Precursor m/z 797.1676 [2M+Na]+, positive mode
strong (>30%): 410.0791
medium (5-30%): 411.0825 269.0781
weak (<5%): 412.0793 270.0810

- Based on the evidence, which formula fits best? C18H17N3O5S
- Instrument: Bruker timsTOF Pro 2
- CE: 40 eV
- Collision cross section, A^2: 281.2
